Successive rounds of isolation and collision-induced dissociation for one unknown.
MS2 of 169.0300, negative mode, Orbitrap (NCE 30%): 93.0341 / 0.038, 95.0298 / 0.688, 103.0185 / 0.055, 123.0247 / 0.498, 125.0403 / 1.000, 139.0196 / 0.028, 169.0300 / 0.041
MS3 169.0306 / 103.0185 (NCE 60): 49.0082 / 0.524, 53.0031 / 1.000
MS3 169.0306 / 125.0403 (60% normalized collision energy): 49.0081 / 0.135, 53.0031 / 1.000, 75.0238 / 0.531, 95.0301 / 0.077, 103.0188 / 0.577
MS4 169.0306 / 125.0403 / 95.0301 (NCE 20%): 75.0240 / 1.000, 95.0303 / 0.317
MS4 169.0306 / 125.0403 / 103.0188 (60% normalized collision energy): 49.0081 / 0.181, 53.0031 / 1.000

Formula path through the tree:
C8H6FO3-, minus CH3FO2 gives C7H3O-
C8H6FO3-, minus CO2 gives C7H6FO-, minus CH2O gives C6H4F-
C8H6FO3-, minus CO2 gives C7H6FO-, minus FH3 gives C7H3O-
{"adduct": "[M-H]-", "formula": "C8H7FO3", "smiles": "O=C(O)C(O)c1ccc(F)cc1", "name": "4-Fluoromandelic acid"}
